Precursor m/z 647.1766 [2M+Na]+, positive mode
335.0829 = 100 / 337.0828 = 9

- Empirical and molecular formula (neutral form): C17H16N2O2S
- Instrument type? Bruker timsTOF Pro 2
- CE: 40 eV
- Collision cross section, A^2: 243.2
